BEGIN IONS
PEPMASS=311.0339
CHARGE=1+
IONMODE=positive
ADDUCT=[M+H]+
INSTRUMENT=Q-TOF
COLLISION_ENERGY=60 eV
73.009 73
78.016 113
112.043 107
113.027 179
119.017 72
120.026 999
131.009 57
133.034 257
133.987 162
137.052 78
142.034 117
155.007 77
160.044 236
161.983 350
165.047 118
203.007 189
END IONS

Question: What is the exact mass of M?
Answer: 310.0257
Question: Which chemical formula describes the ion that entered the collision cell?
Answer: C10H13F2N2O3S2+
Question: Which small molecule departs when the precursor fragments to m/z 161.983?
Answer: C5H11NO2S
Question: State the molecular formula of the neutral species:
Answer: C10H12F2N2O3S2
Question: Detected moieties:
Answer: sulfone, thioether, pyrimidine
Question: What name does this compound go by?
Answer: 3-(2-{[4-(difluoromethyl)-6-hydroxypyrimidin-2-yl]sulfanyl}ethyl)-1lambda6-thietane-1,1-dione
Question: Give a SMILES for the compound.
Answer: O=S1(=O)CC(CCSc2nc(O)cc(C(F)F)n2)C1
